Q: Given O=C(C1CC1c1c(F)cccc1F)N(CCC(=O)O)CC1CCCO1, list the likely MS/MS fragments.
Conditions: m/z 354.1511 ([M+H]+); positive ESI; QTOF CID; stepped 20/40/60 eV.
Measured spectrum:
m/z 85.0661 intensidad 2 [C5H9O+]
m/z 114.0923 intensidad 17 [C6H12NO+]
m/z 127.0365 intensidad 53 [C7H5F2+]
m/z 133.0459 intensidad 33
m/z 151.0364 intensidad 6 [C9H5F2+]
m/z 153.0519 intensidad 47 [C9H7F2+]
m/z 156.1028 intensidad 3 [C8H14NO2+]
m/z 174.1134 intensidad 32 [C8H16NO3+]
m/z 181.0465 intensidad 58 [C10H7F2O+]
m/z 294.1315 intensidad 8 [C16H18F2NO2+]
m/z 336.1420 intensidad 9 [C18H20F2NO3+]
m/z 354.1520 intensidad 100 [C18H22F2NO4+]
